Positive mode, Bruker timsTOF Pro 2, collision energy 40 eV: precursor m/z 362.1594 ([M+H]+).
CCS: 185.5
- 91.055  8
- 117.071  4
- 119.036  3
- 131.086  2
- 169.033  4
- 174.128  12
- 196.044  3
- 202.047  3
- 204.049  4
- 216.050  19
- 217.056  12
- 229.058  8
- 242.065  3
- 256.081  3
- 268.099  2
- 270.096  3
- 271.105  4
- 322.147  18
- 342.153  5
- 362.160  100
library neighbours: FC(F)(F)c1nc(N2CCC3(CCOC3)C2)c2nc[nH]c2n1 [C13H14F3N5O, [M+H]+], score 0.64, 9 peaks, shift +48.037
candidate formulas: C18H18F3N5 (+1.9 ppm), C20H24FNO2S (+2.6 ppm), C18H23F4NS (+9.4 ppm); 70 CHNOPSFCl formulas within 10 ppm
formula: C18H18F3N5
precursor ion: C18H19F3N5+
fragments: 322.147 C18H17FN5+; 216.050 C7H5F3N5+; 174.128 C12H16N+
smiles: c12nc(C(F)(F)F)nc(N3CCC(Cc4ccccc4)CC3)c1nc[nH]2
